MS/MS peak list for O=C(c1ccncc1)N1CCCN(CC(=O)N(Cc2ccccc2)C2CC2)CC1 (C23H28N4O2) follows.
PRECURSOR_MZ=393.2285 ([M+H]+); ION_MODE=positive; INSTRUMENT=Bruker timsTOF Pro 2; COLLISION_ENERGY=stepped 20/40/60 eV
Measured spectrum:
78.0340=6.4%; 91.0551=3.2%; 106.0293=25.2%; 163.0872=7.5%; 175.0873=100.0%; 218.1291=41.8%; 393.2288=40.2%
